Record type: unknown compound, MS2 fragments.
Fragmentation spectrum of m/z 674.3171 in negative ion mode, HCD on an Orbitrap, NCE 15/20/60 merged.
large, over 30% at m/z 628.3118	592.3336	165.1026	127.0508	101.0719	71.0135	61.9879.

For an [M+HCOO]- ion, the uncharged species has mass 674.3171 - 44.9982 = 629.3189 Da.
Of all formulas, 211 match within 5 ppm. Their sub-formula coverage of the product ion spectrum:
C28H48N5O9P -0.1 ppm, 100%
C24H44F4N9O4P -0.2 ppm, 100%
C29H48ClN5O8 -0.4 ppm, 100%
Fragment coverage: C29H48ClN5O8 equals C28H48N5O9P. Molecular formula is C29H48ClN5O8 (-0.4 ppm, RDBE 8).
Going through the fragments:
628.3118 C29H47ClN5O8-, loss of formic acid from the adduct (CH2O2)
592.3336 C29H46N5O8-, loss of CH3ClO2
Chemotaxonomic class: Depsipeptides
Solution: Destruxin chl (C29H48ClN5O8), SMILES CCC(C)C1NC(=O)C2CCCN2C(=O)C(CC(O)CCl)OC(=O)CCNC(=O)C(C)N(C)C(=O)C(C(C)C)N(C)C1=O.
